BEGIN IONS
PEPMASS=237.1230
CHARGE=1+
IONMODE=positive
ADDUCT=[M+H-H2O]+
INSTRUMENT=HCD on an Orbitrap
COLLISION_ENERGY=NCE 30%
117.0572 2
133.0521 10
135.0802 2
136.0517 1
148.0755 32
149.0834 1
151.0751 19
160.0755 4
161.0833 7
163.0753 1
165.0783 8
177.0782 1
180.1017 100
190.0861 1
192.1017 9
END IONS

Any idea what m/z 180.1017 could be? C10H14NO2+. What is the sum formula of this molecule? C12H18N2O4. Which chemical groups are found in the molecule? amide; alcohol; methoxy; primary amine; benzene ring. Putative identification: midodrine. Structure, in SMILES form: COc1ccc(OC)c(C(O)CNC(=O)CN)c1.
